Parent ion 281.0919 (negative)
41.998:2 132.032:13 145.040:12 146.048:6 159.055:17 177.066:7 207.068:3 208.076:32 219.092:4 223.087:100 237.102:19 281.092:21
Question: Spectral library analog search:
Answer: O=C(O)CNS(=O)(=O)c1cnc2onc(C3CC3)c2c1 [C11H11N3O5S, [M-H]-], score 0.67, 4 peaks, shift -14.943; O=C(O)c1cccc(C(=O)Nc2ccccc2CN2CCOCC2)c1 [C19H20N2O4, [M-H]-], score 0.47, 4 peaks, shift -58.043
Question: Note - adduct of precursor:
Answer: [M-H]-
Question: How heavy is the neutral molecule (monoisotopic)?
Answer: 282.1004
Question: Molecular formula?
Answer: C16H14N2O3
Question: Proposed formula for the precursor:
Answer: C16H13N2O3-
Question: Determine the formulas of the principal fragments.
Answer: 237.102 C15H13N2O-; 223.087 C14H11N2O-; 208.076 C14H10NO-
Question: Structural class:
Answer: Indazoles
Question: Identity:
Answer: bendazac
Question: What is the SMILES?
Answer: O=C(O)COc1nn(Cc2ccccc2)c2ccccc12
Question: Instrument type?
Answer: Orbitrap ID-X
Question: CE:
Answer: NCE 15
